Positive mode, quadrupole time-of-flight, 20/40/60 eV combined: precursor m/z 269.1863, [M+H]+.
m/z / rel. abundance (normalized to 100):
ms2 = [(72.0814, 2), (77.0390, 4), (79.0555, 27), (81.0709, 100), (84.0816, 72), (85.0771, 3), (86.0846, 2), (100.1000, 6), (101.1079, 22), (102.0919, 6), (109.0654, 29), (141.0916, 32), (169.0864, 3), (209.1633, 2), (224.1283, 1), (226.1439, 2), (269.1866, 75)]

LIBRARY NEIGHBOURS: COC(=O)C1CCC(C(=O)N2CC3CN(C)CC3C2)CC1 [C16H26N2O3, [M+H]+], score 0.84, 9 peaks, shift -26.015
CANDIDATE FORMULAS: C14H24N2O3 (+1.2 ppm), C9H25ClN6O (+4.4 ppm), C14H27ClF2 (+7.8 ppm), C12H21FN6 (-8.0 ppm); 10 CHNOPSFCl formulas within 10 ppm
FORMULA: C14H24N2O3
FRAGMENTS: 141.0916 C8H13O2+; 109.0654 C7H9O+; 84.0816 C5H10N+; 81.0709 C6H9+; 79.0555 C6H7+
SMILES: COC(=O)C1CCC(C(=O)N2CC(N(C)C)C2)CC1
NAME: methyl (1r,4r)-4-[3-(dimethylamino)azetidine-1-carbonyl]cyclohexane-1-carboxylate
